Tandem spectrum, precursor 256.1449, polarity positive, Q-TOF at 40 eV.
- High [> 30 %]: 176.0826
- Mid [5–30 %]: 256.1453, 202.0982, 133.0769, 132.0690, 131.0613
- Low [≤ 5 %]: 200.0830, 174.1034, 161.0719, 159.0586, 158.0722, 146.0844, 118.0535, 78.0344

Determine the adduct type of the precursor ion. [M+H]+. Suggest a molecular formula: C15H17N3O. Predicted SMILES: Cc1cnc2cc(C(=O)NC3CC4CC4C3)ccn12. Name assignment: N-{bicyclo[3.1.0]hexan-3-yl}-3-methylimidazo[1,2-a]pyridine-7-carboxamide.
